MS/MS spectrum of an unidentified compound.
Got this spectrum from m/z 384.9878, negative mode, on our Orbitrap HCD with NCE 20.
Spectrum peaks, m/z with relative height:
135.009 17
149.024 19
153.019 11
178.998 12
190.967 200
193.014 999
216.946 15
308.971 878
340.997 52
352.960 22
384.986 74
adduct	[M-H]-
formula	C16H12Cl2O7
smiles	COc1c(Cl)c(C)c(Cl)c(O)c1C(=O)c1c(O)cc(O)cc1C(=O)O
